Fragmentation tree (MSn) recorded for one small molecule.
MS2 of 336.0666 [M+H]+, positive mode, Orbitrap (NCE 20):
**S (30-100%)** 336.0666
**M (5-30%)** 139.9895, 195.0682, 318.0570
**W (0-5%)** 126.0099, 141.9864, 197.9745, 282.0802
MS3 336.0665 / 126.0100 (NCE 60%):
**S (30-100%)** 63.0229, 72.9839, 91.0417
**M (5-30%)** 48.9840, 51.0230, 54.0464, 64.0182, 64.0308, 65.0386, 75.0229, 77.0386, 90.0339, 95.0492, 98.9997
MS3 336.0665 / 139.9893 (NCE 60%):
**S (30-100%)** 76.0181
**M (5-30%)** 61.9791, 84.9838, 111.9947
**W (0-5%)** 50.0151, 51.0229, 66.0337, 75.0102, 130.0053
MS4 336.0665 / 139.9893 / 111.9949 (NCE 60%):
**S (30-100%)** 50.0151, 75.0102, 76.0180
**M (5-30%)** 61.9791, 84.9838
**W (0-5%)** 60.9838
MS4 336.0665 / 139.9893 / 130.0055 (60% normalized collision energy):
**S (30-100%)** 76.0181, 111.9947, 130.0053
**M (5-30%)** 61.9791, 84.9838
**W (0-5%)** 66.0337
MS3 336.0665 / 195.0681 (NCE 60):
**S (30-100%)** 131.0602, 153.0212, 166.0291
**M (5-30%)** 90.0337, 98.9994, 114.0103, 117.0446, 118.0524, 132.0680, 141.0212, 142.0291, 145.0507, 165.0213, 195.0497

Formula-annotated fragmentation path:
C16H16Cl2N3O+, minus C10H11ClN2O gives C6H5ClN+
C16H16Cl2N3O+, minus C10H13ClN2 gives C6H3ClNO+, minus CO gives C5H3ClN+
C16H16Cl2N3O+, minus C6H4ClNO gives C10H12ClN2+
1. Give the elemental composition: C16H15Cl2N3O
2. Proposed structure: c1(Cl)ncccc1C(=O)Nc1cccc(Cl)c1N1CCCC1
